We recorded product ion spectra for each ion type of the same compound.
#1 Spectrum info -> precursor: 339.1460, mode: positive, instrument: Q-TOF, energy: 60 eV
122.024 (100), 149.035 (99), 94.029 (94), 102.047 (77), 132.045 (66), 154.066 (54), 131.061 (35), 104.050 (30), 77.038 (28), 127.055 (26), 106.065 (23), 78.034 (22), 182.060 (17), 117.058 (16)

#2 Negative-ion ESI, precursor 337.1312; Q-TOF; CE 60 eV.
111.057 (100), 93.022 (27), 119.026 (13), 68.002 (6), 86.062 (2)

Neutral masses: 338.1387 from 339.1460 as [M+H]+; 338.1385 from 337.1312 as [M-H]-.
Q: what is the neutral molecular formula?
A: C18H18N4O3
Q: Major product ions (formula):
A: from the [M+H]+ precursor, 149.035 C7H5N2O2+; 132.045 C8H6NO+; 131.061 C8H7N2+; 122.024 C6H4NO2+; 94.029 C5H4NO+
Q: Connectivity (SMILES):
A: CCCc1nc(C(NC(=O)c2ccc(O)nc2)c2ccccc2)no1
Q: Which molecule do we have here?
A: 6-hydroxy-N-[phenyl(5-propyl-1,2,4-oxadiazol-3-yl)methyl]pyridine-3-carboxamide
